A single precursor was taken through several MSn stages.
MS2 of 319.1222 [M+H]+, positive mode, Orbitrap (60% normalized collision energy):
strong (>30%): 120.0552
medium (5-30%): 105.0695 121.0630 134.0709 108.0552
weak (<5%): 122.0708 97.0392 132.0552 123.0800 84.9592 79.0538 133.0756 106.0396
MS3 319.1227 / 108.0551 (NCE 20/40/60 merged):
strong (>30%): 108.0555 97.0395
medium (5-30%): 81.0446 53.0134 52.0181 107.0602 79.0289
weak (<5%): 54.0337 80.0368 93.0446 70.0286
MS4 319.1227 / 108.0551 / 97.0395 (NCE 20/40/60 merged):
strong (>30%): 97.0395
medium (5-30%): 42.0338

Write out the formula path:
C15H19N4O2S+, minus C10H13NO2S gives C5H6N3+
formula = C15H18N4O2S
smiles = c1cc(C)cc(S(=O)(=O)N2CC(Nc3ncccn3)C2)c1C
